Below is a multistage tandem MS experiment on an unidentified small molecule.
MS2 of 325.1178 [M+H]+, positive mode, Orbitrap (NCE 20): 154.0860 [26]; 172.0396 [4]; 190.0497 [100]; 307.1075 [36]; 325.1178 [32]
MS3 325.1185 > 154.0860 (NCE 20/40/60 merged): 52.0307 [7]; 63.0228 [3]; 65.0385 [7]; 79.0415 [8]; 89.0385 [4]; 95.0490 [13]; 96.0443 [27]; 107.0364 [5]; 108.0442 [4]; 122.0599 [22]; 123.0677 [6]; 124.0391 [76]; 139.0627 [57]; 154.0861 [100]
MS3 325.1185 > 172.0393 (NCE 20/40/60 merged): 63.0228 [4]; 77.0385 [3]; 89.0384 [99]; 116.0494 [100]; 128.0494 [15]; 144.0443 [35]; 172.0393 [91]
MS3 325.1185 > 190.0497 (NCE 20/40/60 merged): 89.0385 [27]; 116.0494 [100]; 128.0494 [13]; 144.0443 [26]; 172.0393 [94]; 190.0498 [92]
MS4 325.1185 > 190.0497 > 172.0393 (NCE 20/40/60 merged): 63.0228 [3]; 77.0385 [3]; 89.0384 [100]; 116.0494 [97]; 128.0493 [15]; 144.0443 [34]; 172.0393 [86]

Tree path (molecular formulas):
C18H17N2O4+ -(C10H5NO2)-> C8H12NO2+
C18H17N2O4+ -(C8H11NO2)-> C10H6NO2+
1. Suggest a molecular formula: C18H16N2O4
2. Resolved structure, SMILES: COc1ccc(NC(=O)c2c[nH]c3ccccc3c2=O)c(OC)c1
3. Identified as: N-(2,4-dimethoxyphenyl)-4-hydroxyquinoline-3-carboxamide
